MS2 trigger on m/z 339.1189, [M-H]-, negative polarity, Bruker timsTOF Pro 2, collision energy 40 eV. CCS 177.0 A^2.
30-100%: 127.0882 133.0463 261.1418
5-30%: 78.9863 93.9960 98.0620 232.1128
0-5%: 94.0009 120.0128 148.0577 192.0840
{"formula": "C16H21FN2O3S", "groups": "amide, sulfonamide, benzene ring, piperidine, aryl fluoride", "smiles": "CS(=O)(=O)N1CCCC(C(=O)NC2CCc3cc(F)ccc32)C1"}
